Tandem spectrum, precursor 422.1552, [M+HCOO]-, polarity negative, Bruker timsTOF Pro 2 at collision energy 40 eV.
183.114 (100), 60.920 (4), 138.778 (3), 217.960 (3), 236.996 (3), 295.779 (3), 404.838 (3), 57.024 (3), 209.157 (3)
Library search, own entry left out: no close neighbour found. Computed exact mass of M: 377.1573. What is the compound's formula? C19H24FN3O2S. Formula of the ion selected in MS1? C20H25FN3O4S-. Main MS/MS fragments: 183.114 C9H15N2O2-. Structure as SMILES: c1cc(-c2nc(C)c(C(C)NC(=O)N3CCC(C)(O)CC3)s2)ccc1F.
